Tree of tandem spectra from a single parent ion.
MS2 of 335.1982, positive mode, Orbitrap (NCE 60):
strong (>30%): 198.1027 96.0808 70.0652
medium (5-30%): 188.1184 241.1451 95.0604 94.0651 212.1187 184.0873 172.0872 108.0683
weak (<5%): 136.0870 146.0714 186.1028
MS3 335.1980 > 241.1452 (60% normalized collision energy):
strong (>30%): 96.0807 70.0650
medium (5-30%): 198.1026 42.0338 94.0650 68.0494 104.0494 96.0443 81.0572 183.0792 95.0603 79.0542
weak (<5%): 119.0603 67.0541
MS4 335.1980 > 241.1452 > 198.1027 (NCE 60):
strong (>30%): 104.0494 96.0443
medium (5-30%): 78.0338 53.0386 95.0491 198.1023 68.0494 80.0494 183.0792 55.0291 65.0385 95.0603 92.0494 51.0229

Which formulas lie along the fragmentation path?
C19H23N6+ -(C5H6N2)-> C14H17N4+ -(C2H5N)-> C12H12N3+
ADDUCT	[M+H]+
FORMULA	C19H22N6
SMILES	Cc1ccnc(CN2CCC(c3nc(-c4ccccc4)n[nH]3)CC2)n1
